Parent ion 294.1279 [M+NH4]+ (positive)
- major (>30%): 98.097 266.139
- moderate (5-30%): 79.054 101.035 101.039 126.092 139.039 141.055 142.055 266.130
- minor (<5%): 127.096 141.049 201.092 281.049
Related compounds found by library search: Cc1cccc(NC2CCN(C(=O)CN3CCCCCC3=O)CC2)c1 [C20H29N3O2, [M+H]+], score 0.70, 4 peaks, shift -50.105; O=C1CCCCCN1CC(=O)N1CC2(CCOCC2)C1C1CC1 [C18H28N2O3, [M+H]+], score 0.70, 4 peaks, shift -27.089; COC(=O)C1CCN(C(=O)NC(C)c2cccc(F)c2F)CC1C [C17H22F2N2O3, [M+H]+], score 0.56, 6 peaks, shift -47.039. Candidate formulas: C10H19ClF2O4 (+0.3 ppm), C14H16N2O2S (+3.0 ppm), C12H21O3PS (-3.0 ppm); 35 CHNOPSFCl formulas within 10 ppm. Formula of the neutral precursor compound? C14H16N2O2S. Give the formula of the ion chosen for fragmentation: C14H20N3O2S+. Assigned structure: O=C(NC1CC12CCOCC2)c1cc2sccc2[nH]1. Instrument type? Bruker timsTOF Pro 2. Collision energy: 20/40/60 eV combined. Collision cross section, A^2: 157.5.
